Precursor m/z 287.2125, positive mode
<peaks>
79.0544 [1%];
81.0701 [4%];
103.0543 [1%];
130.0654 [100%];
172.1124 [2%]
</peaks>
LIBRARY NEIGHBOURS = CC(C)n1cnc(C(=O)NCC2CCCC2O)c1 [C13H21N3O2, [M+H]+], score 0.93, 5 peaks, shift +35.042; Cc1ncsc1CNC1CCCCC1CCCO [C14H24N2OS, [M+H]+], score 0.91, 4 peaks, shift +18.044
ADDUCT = [M+H]+
FORMULA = C18H26N2O
FRAGMENTS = 130.0654 C9H8N+, 81.0701 C6H9+
RDBE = 7
SMILES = CC(CCc1c[nH]c2ccccc12)NC1CCCC(O)C1
INSTRUMENT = Bruker timsTOF Pro 2
COLLISION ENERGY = 40 eV
CCS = 166.4
